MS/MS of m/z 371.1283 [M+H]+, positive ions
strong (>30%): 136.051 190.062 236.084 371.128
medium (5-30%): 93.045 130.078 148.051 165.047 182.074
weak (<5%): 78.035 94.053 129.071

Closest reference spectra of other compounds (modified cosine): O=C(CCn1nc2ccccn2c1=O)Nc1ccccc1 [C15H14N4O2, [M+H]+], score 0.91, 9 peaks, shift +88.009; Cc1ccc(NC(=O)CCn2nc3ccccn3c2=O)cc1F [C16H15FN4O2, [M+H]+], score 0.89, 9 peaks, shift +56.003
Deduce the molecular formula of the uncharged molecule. C19H19ClN4O2
Which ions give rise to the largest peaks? 236.084 C13H15ClNO+; 190.062 C9H8N3O2+; 136.051 C6H6N3O+
Suggested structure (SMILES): O=C(CCn1nc2ccccn2c1=O)N1CCC(c2ccc(Cl)cc2)C1
MS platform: Bruker timsTOF Pro 2
CE: 20/40/60 eV combined
CCS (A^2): 191.9
